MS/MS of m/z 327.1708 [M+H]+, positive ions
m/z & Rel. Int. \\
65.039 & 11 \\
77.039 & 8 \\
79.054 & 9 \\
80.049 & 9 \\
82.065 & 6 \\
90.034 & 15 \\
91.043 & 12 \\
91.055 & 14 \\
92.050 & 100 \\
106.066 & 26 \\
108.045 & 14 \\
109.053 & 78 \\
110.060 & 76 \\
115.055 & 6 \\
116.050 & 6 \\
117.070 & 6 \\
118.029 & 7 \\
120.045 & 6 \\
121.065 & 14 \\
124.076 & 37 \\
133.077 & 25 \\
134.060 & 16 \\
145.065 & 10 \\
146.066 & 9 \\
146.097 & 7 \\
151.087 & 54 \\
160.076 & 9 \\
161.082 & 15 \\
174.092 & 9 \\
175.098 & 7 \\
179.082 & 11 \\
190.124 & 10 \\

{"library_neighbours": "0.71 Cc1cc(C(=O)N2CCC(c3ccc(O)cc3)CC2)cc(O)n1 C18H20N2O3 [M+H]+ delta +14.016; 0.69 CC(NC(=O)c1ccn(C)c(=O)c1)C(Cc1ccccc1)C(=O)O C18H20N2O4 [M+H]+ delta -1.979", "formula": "C19H22N2O3", "rdbe": "10", "smiles": "c1(OC)ccc2c(c1)CC(C)N(C(=O)c1cc(C)nc(O)c1)C2C", "instrument": "Bruker timsTOF Pro 2", "collision_energy": "60 eV", "ccs": "187.5"}
